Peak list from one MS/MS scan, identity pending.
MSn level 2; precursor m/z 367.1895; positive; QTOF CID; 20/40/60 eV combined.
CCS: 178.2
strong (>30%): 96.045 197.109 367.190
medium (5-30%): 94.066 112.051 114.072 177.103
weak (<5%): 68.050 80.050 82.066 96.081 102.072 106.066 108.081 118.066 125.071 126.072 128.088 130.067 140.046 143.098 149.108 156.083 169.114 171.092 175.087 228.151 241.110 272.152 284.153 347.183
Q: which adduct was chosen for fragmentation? [M+H]+. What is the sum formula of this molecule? C16H23FN6O3. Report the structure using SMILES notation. C(C(=O)N(C)CC1CC(F)CN1Cc1cc(C)no1)n1ncn(C)c1=O.
